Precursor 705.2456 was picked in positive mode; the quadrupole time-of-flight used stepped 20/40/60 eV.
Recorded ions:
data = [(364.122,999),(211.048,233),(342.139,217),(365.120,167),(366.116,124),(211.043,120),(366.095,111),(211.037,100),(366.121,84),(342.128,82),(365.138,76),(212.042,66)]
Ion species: [2M+Na]+. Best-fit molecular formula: C16H23NO5S. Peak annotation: 211.043 C10H11O3S+. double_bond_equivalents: 6. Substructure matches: carboxylic acid; sulfonamide; benzene ring. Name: 2-[(2,2-dimethyl-2,3-dihydro-1-benzofuran-5-sulfonamido)methyl]-3-methylbutanoic acid. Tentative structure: CC(C)C(CNS(=O)(=O)c1ccc2c(c1)CC(C)(C)O2)C(=O)O.
